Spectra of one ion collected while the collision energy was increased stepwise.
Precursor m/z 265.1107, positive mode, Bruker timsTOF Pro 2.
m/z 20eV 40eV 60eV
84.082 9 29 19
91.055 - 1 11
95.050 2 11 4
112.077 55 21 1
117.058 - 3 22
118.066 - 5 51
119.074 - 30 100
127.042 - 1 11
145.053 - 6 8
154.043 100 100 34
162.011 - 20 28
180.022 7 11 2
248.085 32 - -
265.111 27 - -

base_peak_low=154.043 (C8H9ClN+); base_peak_high=119.074 (C8H9N+)
Adduct: [M+H]+
Fragments: 248.085 C14H15ClNO+, 180.022 C9H7ClNO+, 162.011 C9H5ClN+, 154.043 C8H9ClN+, 127.042 C9H5N+, 119.074 C8H9N+, 118.066 C8H8N+, 117.058 C8H7N+
Formula: C14H17ClN2O
Smiles: NC1CCCC1C(=O)N1CCc2ccc(Cl)cc21
